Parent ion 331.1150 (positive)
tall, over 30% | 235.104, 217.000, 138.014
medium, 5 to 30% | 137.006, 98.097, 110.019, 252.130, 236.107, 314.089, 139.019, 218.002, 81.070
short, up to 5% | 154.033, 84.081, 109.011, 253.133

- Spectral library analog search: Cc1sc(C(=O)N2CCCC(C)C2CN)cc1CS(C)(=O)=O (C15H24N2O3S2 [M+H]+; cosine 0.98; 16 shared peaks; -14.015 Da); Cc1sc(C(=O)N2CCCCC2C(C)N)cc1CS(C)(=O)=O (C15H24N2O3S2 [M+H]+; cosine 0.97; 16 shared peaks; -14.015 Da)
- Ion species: [M+H]+
- Elemental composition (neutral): C14H22N2O3S2
- Neutral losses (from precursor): H3N (ammonia) to 314.089
- Which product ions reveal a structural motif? 84.081 = tetrahydropyridinium (piperidine type)
- functional_groups: amide; sulfone; primary amine; piperidine; thiophene
- 2D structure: Cc1sc(C(=O)N2CCCCC2CN)cc1CS(C)(=O)=O
- Instrument: Bruker timsTOF Pro 2
- CE: 40 eV
- CCS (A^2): 184.4
